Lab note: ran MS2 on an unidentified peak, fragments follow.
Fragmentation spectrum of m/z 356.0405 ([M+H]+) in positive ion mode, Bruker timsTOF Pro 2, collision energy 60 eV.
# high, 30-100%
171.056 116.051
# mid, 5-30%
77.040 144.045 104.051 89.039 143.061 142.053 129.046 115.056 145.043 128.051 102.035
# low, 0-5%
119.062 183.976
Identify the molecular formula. C17H14BrN3O. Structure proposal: Cc1ccc(NC(=O)c2cnn(-c3ccccc3)c2)c(Br)c1.
